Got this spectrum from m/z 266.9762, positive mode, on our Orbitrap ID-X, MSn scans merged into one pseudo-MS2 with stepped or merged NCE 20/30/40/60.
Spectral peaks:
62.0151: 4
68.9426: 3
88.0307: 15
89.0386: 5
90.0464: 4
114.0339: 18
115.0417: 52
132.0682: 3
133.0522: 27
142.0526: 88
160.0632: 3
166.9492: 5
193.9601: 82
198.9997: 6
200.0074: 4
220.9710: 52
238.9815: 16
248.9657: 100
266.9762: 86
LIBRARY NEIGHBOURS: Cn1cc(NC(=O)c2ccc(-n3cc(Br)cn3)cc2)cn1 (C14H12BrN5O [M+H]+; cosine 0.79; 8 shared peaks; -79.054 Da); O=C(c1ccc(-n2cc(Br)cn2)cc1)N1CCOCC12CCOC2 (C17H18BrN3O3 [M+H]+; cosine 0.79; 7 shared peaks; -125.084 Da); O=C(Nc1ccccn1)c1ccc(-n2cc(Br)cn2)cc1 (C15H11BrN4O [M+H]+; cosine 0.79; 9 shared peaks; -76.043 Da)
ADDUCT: [M+H]+
FORMULA: C10H7BrN2O2
FRAGMENTS: 248.9657 C10H6BrN2O+, 238.9815 C9H8BrN2O+, 220.9710 C9H6BrN2+, 142.0526 C9H6N2+, 88.0307 C7H4+
SMILES: O=C(O)c1cccc(-n2cc(Br)cn2)c1
